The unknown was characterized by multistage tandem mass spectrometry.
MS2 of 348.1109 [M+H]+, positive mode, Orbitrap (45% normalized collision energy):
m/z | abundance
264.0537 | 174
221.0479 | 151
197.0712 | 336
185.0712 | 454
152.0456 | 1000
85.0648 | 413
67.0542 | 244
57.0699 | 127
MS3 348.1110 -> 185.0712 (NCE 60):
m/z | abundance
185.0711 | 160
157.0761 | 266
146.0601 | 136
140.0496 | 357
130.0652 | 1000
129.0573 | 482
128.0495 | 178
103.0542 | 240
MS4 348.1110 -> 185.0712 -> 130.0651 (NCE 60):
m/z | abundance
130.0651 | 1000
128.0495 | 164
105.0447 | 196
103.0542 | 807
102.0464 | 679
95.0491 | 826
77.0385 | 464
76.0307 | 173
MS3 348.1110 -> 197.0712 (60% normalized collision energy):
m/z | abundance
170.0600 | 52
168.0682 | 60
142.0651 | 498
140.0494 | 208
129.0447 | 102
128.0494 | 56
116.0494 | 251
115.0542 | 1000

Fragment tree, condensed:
C17H19ClN3O3+ -(C6H10ClNO2)-> C11H9N2O+ -(C2HNO)-> C9H8N+
C17H19ClN3O3+ -(C5H10ClNO2)-> C12H9N2O+
So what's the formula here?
C17H18ClN3O3
Enter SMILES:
O=C1NC2=C(C(=O)N(CC3CCCO3)C2)C(c2ccccc2Cl)N1
